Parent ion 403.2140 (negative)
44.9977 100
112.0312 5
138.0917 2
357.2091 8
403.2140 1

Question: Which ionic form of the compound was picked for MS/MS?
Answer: [M+HCOO]-
Question: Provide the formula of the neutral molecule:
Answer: C20H27FN4O
Question: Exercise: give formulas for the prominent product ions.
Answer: 357.2091 C20H26FN4O-; 112.0312 C4H3FN3-
Question: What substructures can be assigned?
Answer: amide; piperidine; pyrimidine; aryl fluoride
Question: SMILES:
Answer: O=C(NC12CCCC1N(c1cc(F)ncn1)CCC2)C1CC2CCCC21
Question: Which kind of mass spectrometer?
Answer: Orbitrap ID-X
Question: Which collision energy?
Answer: merged NCE 15/20/60
